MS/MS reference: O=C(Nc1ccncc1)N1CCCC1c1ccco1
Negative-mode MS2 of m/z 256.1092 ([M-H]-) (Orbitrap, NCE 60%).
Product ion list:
<mz>41.9981 66.0343 67.0183 93.0452 106.0659 136.0761</mz>
<intensity>10 100 13 10 10 37</intensity>
